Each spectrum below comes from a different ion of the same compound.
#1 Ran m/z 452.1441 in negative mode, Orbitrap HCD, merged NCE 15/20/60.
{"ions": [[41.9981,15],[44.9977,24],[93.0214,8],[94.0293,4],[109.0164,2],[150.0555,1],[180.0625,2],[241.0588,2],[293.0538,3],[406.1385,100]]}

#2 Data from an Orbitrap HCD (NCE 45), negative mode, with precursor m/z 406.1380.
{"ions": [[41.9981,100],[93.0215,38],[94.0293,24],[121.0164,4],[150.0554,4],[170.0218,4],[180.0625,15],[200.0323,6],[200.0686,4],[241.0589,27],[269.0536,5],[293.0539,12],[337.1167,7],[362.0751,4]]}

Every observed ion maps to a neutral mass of 407.1459 from 452.1441 as [M+HCOO]-, 407.1453 from 406.1380 as [M-H]-.
formula: C20H20F3N3O3
fragments: from the [M-H]- precursor, 241.0589 C11H8F3N2O-; 180.0625 C10H8F2N-; 94.0293 C5H4NO-; 93.0215 C5H3NO-; 41.9981 CNO-
smiles: CC(C)Oc1cncc(C(=O)N2CCNC(=O)C2c2ccc(C(F)(F)F)cc2)c1
